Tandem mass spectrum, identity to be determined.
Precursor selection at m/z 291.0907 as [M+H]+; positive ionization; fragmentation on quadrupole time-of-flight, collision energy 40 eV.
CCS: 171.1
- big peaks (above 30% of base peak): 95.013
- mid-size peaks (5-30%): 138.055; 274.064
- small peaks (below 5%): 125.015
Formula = C15H15ClN2O2
Smiles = O=C(c1ccoc1)N1CCNC(c2cccc(Cl)c2)C1
